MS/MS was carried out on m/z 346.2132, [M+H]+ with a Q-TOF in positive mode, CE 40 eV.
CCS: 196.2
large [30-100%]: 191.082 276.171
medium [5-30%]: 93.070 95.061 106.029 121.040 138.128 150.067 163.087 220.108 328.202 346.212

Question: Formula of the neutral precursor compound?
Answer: C19H27N3O3
Question: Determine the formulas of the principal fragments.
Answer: 328.202 C19H26N3O2+; 276.171 C15H22N3O2+; 191.082 C10H11N2O2+; 163.087 C9H11N2O+; 150.067 C7H8N3O+; 121.040 C6H5N2O+; 106.029 C6H4NO+; 95.061 C5H7N2+
Question: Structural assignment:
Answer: CC(C)C(=O)Nc1cc(C(=O)N2CCC(C3CCCO3)CC2)ccn1
